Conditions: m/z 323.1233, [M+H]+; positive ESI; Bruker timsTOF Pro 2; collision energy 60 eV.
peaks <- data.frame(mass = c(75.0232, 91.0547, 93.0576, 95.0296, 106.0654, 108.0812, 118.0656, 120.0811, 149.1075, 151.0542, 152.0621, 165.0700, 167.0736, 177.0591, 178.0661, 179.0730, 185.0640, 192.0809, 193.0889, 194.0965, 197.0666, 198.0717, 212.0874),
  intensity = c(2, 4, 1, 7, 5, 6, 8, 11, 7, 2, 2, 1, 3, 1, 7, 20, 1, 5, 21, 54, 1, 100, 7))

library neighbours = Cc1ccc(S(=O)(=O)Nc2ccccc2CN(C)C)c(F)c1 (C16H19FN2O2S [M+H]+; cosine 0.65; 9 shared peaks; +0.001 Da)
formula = C16H19FN2O2S
diagnostic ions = 91.0547 = benzyl/tropylium
smiles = c1(CN(C)C)cc(C)ccc1NS(=O)(=O)c1ccccc1F
